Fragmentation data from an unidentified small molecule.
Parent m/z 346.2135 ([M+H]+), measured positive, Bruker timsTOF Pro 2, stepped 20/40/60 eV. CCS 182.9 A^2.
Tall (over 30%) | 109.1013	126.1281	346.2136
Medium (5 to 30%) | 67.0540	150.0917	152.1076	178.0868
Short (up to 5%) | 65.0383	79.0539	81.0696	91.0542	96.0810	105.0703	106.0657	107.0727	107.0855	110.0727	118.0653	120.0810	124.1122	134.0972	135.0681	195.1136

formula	C19H27N3O3
smiles	COCC(=O)Nc1cccc(CNC(=O)N2CCCC3CCCC32)c1
name	N-{[3-(2-methoxyacetamido)phenyl]methyl}-octahydro-1H-cyclopenta[b]pyridine-1-carboxamide
